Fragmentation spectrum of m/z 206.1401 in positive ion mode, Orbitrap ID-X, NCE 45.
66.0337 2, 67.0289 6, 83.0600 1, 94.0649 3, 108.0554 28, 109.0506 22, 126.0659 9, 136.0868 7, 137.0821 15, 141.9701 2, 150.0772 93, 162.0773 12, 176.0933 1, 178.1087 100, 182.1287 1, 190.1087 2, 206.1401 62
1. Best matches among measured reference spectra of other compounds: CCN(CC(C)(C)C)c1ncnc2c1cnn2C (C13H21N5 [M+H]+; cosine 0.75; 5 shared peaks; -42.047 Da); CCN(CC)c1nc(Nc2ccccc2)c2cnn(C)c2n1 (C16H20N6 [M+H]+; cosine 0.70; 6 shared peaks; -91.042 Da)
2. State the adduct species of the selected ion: [M+H]+
3. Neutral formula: C10H15N5
4. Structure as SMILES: c1(N(CC)CC)cc(C)nc2ncnn12
5. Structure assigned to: trapidil
